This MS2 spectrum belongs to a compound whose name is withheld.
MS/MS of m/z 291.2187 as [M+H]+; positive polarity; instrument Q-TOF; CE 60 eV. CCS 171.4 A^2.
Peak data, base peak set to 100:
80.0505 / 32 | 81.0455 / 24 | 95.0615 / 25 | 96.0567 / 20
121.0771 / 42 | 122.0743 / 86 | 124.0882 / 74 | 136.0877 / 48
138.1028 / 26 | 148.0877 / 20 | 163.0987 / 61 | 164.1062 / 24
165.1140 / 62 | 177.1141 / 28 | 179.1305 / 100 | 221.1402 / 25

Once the [M+H]+ adduct is accounted for, M = 291.2187 - 1.0073 = 290.2114 Da.
Exam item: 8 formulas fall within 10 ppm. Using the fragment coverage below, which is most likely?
C16H26N4O +2.6 ppm, 100%
C14H31N2O2P -3.1 ppm, 52%
C15H31ClN2O -3.7 ppm, 30%
C15H30O5 +7.2 ppm, 43%
C9H23FN10 +7.9 ppm, 36%
C16H26N4O (+2.6 ppm, RDBE 6) gives the best fit to the product ions.
The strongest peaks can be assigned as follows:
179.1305 C9H15N4+, loss of C7H12O
165.1140 C8H13N4+, loss of C8H14O
163.0987 C8H11N4+, loss of C8H16O
124.0882 C6H10N3+, loss of C10H17NO
122.0743 C8H10O+, loss of C8H17N4
The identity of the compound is CCc1nnc(N2CCOCC(C3CCC3)C2)nc1CC, formula C16H26N4O.
Stereochemistry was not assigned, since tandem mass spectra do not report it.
